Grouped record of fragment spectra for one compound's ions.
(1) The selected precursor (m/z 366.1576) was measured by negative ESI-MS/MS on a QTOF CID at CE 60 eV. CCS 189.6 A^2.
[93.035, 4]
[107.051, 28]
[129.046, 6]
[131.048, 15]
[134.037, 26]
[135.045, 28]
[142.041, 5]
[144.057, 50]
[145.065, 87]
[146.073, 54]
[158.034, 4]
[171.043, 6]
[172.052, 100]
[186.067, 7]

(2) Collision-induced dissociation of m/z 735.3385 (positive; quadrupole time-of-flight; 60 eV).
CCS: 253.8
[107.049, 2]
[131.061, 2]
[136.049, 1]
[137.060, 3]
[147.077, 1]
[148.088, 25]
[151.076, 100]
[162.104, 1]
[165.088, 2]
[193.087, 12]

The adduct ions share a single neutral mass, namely 367.1649 from 366.1576 as [M-H]-; 367.1656 from 735.3385 as [2M+H]+.
Composition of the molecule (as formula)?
C19H21N5O3
Main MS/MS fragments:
from the [M-H]- precursor, 145.065 C10H9O-; 144.057 C8H6N3-; 135.045 C8H7O2-; 131.048 C9H7O-; 107.051 C7H7O-
Output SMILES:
c1(C)ccc(-n2cnnn2)cc1NC(=O)CCc1ccc(OC)c(OC)c1
